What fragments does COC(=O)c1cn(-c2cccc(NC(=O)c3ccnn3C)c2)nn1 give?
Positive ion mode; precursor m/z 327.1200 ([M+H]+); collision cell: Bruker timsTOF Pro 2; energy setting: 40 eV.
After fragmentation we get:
intense [above 30% of base peak] | 109.040 [C5H5N2O+] 157.040 [C9H5N2O+]
moderate [5-30%] | 83.061 [C4H7N2+] 129.047 185.035 [C10H5N2O2+] 227.093
faint [below 5%] | 102.035 [C7H4N+] 130.030 142.029 145.040 145.071 171.056 [C10H7N2O+] 189.067 224.070
CCS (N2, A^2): 183.8
